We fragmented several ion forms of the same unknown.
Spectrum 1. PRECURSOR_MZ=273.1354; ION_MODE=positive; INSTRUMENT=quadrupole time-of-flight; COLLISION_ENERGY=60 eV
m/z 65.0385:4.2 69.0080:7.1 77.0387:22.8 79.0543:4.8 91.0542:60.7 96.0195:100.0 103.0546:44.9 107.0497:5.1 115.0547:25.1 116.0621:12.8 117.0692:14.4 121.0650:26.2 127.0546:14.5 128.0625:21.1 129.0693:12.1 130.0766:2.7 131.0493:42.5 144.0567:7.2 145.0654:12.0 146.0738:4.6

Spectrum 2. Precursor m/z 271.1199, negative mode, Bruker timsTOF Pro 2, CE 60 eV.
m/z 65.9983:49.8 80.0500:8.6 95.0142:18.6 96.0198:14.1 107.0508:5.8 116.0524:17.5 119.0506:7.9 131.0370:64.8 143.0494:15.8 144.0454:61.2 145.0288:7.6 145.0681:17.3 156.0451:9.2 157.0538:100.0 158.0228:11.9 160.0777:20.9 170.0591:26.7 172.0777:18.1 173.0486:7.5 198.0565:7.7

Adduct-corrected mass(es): 272.1281 from 273.1354 as [M+H]+; 272.1272 from 271.1199 as [M-H]-.
Empirical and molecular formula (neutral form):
C14H16N4O2
Main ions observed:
from the [M-H]- precursor, 172.0777 C11H10NO-; 170.0591 C11H8NO-; 160.0777 C10H10NO-; 143.0494 C10H7O-; 131.0370 C6H3N4-
Known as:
4-[3-(2-methoxyphenyl)pyrrolidine-1-carbonyl]-1H-1,2,3-triazole
2D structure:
COc1ccccc1C1CCN(C(=O)c2c[nH]nn2)C1
